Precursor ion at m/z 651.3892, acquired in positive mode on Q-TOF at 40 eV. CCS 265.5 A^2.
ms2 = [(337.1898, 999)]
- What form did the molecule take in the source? [2M+Na]+
- Molecular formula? C19H26N2O2
